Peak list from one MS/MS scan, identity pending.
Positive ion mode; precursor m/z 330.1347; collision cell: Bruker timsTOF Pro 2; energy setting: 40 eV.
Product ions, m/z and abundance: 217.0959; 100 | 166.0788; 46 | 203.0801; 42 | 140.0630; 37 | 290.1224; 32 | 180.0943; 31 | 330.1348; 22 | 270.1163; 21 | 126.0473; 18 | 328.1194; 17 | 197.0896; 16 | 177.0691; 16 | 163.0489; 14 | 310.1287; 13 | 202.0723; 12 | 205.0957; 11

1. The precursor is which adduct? [M+H]+
2. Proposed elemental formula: C14H15F4N5
3. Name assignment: 5-fluoro-2-{3-[1-methyl-4-(trifluoromethyl)-1H-imidazol-2-yl]piperidin-1-yl}pyrimidine
4. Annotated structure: Cn1cc(C(F)(F)F)nc1C1CCCN(c2ncc(F)cn2)C1
